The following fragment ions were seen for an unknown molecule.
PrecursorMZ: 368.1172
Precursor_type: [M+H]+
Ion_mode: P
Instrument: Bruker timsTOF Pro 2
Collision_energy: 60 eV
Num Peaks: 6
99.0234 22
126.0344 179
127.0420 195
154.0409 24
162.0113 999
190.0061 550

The [M+H]+ assignment implies a neutral mass of 368.1172 - 1.0073 = 367.1099 Da.
108 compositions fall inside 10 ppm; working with C20H18ClN3O2 (+3.2 ppm; RDBE 13).
Interpreting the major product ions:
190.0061 C10H5ClNO+, loss of C10H14N2O
162.0113 C9H5ClN+, loss of C11H14N2O2
127.0420 C9H5N+, loss of C11H14ClN2O2
126.0344 C9H4N+, loss of C11H15ClN2O2
Bond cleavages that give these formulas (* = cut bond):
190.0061 *C(=O)c1ccc(Cl)c2cccnc12
162.0113 *c1ccc(Cl)c2cccnc12
127.0420 *c1ccc(*)c2ncccc12
126.0344 *c1ccc(*)c2ncccc12
Correct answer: O=C(c1ccc(Cl)c2cccnc12)N1CCN(c2ccccc2O)CC1 with formula C20H18ClN3O2
